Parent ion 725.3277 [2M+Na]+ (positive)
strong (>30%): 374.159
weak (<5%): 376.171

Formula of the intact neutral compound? C19H21N5O2. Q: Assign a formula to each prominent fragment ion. 374.159 C19H21N5NaO2+. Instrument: Bruker timsTOF Pro 2. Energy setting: 60 eV. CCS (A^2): 273.7.
